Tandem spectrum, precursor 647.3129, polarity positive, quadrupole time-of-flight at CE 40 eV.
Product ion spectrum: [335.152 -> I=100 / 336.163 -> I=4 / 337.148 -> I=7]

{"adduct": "[2M+Na]+", "formula": "C14H24N4O2S"}
